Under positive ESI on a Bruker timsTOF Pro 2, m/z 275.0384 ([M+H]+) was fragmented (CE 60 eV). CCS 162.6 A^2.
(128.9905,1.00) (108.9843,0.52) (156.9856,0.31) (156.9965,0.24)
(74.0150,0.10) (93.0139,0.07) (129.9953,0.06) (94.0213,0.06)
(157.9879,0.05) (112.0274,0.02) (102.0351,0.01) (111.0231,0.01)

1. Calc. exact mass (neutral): 274.0309
2. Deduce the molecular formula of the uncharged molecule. C14H8ClFN2O
3. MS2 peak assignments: 156.9856 C7H3ClFO+, 128.9905 C6H3ClF+, 108.9843 C6H2Cl+, 94.0213 C6H3F+, 93.0139 C6H2F+, 74.0150 C6H2+
4. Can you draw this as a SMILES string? N#Cc1cccc(NC(=O)c2ccc(Cl)cc2F)c1
